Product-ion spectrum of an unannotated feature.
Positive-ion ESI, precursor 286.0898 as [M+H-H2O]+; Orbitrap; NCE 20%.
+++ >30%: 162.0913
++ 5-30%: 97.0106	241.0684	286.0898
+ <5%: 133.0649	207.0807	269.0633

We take [M+H-H2O]+, so the intact neutral weighs 286.0898 + 17.0033 = 303.0931 Da.
A 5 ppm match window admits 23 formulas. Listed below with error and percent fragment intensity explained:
C7H19FN5O3PS +0.2 ppm, 100%
C8H19ClFN5O2S -0.4 ppm, 100%
C16H17NO3S +0.6 ppm, 100%
Fragment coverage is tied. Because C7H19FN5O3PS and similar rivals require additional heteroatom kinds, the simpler C16H17NO3S is chosen (+0.6 ppm; RDBE 9).
The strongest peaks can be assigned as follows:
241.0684 C15H13OS+, loss of formamide (or NH3 + CO) (CH3NO)
162.0913 C10H12NO+, loss of C6H4OS
97.0106 C5H5S+, loss of C11H11NO2
Substructure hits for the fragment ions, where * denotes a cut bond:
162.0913 *NCC(*)c1ccc2c(c1)CCO2
97.0106 *Cc1ccsc1
Output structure O=C(Cc1ccsc1)NCC(O)c1ccc2c(c1)CCO2, formula C16H17NO3S.
